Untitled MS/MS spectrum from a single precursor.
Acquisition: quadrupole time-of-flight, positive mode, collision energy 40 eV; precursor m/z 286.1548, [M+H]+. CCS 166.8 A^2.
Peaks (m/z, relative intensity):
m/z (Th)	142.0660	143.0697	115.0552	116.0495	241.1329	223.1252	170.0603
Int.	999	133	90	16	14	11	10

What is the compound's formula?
C16H19N3O2
Structure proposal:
CCCC(NC(=O)c1nccc2c(C)cccc12)C(N)=O
